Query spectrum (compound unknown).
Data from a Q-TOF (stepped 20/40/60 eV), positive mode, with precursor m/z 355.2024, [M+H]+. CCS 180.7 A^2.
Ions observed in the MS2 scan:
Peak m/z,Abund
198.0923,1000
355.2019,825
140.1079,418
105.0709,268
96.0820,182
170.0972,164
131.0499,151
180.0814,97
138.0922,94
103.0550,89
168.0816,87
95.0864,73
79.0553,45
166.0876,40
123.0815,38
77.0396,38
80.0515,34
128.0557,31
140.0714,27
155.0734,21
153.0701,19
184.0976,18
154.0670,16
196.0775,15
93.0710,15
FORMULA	C21H26N2O3
SMILES	O=C(O)CCC1CCCN(C(=O)c2cccn2CCc2ccccc2)C1
